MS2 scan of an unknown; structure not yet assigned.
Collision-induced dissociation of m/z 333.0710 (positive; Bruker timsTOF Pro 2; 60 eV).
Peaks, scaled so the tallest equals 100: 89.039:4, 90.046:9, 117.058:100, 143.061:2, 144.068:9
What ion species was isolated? [M+H]+. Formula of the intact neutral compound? C16H13FN2O3S. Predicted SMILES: COc1cc(S(=O)(=O)Nc2cnc3ccccc3c2)ccc1F.
